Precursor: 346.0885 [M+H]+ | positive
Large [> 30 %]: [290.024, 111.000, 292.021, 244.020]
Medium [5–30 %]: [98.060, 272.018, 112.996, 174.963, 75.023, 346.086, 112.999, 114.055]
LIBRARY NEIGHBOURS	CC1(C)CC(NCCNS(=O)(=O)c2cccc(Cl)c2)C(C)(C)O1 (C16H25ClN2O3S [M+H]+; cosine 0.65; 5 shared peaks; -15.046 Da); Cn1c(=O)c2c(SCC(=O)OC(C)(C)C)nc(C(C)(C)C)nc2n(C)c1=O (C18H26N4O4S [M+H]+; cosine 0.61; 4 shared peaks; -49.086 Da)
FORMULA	C15H20ClNO4S
FRAGMENTS	290.024 C11H13ClNO4S+, 244.020 C10H11ClNO2S+, 111.000 C6H4Cl+
SMILES	CC(C)(C)OC(=O)C1CCN(S(=O)(=O)c2ccccc2Cl)C1
INSTRUMENT	Bruker timsTOF Pro 2
COLLISION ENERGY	20/40/60 eV combined
CCS	176.0
